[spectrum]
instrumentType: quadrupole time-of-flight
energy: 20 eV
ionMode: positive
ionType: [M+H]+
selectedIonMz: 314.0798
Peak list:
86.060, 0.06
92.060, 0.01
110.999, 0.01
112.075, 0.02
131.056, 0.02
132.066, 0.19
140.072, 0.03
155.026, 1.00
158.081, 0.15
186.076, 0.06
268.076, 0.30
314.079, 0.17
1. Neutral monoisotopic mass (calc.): 313.0717
2. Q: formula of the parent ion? C14H17ClNO5+
3. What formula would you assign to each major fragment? 268.076 C13H15ClNO3+; 186.076 C8H12NO4+; 158.081 C7H12NO3+; 155.026 C8H8ClO+; 132.066 C5H10NO3+; 86.060 C4H8NO+
4. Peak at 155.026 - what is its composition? C8H8ClO+
5. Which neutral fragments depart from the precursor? CH2O2 (formic acid (or H2O + CO)) to 268.076
6. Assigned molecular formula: C14H16ClNO5
7. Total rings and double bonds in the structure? 7
8. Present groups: carboxylic acid; amide; benzene ring; morpholine; aryl chloride
9. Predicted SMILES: CC(Oc1ccccc1Cl)C(=O)N1CCOCC1C(=O)O
